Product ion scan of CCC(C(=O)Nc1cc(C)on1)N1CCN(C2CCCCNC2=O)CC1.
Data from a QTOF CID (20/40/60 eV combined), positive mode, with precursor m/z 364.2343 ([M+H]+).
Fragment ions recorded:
peak 84.0814 163 (C5H10N+), peak 97.0767 127 (C5H9N2+), peak 125.1080 31 (C7H13N2+), peak 126.1160 271 (C7H14N2+), peak 127.1237 160 (C7H15N2+), peak 195.1382 31, peak 238.1922 627 (C13H24N3O+), peak 253.1673 73 (C12H21N4O2+), peak 364.2355 1000 (C18H30N5O3+).
